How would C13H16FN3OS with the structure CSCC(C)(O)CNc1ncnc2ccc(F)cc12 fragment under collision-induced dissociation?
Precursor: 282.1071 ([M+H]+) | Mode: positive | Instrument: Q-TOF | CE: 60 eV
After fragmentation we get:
        Peak           mz        Abund   annotation
           1       95.030           44
           2      121.033           65
           3      122.041           66
           4      147.036           64     C8H4FN2+
           5      148.042           67     C8H5FN2+
           6      148.057           26
           7      149.052          100     C8H6FN2+
           8      161.054           24
           9      175.067           37
          10      176.063           42     C9H7FN3+
          11      186.059           39    C11H7FN2+
          12      201.078           62
Ion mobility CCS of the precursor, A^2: 161.6
